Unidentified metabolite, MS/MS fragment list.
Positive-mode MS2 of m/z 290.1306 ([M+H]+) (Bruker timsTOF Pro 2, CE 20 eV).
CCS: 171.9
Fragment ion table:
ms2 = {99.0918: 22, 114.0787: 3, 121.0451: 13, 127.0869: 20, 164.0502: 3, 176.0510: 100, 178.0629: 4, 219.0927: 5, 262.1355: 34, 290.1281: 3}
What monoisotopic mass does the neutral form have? 289.1227
Q: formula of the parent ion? C15H17FN3O2+
What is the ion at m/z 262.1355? C14H17FN3O+
Which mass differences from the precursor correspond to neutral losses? CO (carbon monoxide) to 262.1355
Elemental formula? C15H16FN3O2
Please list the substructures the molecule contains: lactam, tertiary amine, benzene ring, piperazine, aryl fluoride
Proposed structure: CC1C(=O)NCCN1Cc1ncc(-c2cccc(F)c2)o1
Known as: 4-{[5-(3-fluorophenyl)-1,3-oxazol-2-yl]methyl}-3-methylpiperazin-2-one
